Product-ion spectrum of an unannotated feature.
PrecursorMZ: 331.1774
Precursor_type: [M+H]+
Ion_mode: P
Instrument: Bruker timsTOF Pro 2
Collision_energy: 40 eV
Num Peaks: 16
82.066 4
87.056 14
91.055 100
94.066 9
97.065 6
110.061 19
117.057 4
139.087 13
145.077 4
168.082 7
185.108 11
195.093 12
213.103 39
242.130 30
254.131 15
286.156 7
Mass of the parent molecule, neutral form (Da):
330.1692
Best-matching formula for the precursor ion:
C17H23N4O3+
Identify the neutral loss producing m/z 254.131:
C2H7NO2
Any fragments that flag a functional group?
91.055 = benzyl/tropylium
Composition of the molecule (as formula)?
C17H22N4O3
Anyone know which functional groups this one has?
amide, methoxy, tertiary amine, benzene ring, piperidine
Write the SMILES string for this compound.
c1ccc(Cc2noc(C3(OC)CCN(CC(N)=O)CC3)n2)cc1
